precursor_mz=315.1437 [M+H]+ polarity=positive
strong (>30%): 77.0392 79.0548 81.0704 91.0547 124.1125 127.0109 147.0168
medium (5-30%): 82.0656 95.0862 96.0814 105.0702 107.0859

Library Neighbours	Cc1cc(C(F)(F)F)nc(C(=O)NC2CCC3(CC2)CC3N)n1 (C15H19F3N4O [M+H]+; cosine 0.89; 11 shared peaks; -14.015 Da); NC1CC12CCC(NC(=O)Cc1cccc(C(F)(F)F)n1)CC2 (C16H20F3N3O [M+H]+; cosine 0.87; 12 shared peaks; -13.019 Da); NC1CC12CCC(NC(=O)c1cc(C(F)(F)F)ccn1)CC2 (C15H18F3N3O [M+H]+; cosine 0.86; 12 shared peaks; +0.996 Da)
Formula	C14H17F3N4O
Smiles	NC1CC12CCC(NC(=O)c1cc(C(F)(F)F)ncn1)CC2
Instrument	Bruker timsTOF Pro 2
Collision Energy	60 eV
Ccs	174.4
